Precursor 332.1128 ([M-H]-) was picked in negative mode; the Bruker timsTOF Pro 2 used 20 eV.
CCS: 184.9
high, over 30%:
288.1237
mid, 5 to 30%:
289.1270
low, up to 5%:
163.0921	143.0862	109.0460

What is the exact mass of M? 333.1199
What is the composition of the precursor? C18H19FNO2S-
MS2 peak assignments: 288.1237 C17H19FNS-; 163.0921 C11H12F-; 143.0862 C11H11-
m/z 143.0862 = C11H11-
So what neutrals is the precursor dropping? CO2 (carbon dioxide) to 288.1237
What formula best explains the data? C18H20FNO2S
Total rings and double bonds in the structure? 9
Present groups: carboxylic acid, tertiary amine, benzene ring, piperidine, thiophene, aryl fluoride
Annotation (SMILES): O=C(O)c1sccc1CN1CCC(Cc2ccccc2F)CC1
